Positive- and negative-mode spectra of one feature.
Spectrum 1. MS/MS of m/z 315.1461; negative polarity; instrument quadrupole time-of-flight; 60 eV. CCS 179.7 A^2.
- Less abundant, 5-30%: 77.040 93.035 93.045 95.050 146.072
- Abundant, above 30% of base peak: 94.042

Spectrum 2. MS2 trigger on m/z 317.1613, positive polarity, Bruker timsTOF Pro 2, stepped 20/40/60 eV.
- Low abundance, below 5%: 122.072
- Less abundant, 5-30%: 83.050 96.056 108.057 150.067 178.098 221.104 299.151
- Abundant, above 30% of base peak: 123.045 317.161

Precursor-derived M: 316.1534 from 315.1461 as [M-H]-; 316.1540 from 317.1613 as [M+H]+.
formula	C16H20N4O3
fragments	from the [M+H]+ precursor, 221.104 C10H13N4O2+, 178.098 C9H12N3O+, 123.045 C7H7O2+, 108.057 C5H6N3+, 96.056 C4H6N3+
smiles	Cc1cc(C)c(C(=O)NC2CCOCC2Nc2ccncn2)o1
